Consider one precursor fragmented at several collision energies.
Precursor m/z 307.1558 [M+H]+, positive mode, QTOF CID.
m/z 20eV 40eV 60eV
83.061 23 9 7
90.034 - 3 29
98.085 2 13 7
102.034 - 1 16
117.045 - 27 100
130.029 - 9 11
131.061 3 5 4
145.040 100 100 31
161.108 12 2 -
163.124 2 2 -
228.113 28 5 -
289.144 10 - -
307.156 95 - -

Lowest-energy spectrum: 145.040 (C8H5N2O+) on top. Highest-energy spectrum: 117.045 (C7H5N2+) on top.
1. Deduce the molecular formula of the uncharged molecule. C18H18N4O
2. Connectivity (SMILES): O=C(Nc1ccccc1N1CCCC1)c1ccc2[nH]cnc2c1
3. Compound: N-[2-(pyrrolidin-1-yl)phenyl]-1H-1,3-benzodiazole-5-carboxamide
